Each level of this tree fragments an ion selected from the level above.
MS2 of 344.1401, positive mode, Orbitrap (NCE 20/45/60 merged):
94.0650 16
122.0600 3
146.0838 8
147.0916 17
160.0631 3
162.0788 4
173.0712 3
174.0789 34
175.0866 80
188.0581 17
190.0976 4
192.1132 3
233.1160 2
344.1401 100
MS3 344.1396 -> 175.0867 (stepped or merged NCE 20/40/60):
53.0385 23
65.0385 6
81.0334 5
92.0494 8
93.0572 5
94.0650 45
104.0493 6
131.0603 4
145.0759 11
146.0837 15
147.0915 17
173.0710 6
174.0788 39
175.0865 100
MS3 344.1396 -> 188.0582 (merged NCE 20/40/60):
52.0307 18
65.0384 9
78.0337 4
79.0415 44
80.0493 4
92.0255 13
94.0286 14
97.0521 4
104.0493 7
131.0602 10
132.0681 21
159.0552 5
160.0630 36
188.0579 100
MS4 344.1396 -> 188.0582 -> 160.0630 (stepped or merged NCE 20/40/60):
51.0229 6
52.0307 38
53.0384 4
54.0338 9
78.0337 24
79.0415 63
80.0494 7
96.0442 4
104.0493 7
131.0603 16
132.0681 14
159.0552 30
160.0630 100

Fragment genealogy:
C18H19FN3O3+ -(C8H8FNO2)-> C10H11N2O+
C18H19FN3O3+ -(C8H11FNO)-> C10H8N2O2+ -(CO)-> C9H8N2O+
Adduct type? [M+H]+
Formula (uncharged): C18H18FN3O3
Annotation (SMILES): Cn1cc(-c2ccco2)nc1CCNC(=O)COc1ccc(F)cc1
